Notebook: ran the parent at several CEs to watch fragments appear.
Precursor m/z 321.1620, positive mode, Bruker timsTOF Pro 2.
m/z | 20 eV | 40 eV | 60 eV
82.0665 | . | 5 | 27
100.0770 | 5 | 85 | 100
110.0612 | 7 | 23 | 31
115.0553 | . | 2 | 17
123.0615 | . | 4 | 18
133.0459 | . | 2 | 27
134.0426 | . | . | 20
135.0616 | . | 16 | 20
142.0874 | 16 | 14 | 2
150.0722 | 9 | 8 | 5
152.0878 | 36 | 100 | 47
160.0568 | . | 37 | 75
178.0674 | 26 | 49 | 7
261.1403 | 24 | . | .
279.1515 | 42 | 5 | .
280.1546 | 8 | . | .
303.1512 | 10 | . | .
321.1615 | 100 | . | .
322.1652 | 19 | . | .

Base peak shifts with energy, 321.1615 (C17H22FN2O3+) first, then 100.0770 (C5H10NO+) at the top of the ramp.
{"adduct": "[M+H]+", "formula": "C17H21FN2O3", "smiles": "C1CN(C(=O)C2(O)CCCN(C(C)=O)C2)Cc2c(F)cccc21"}
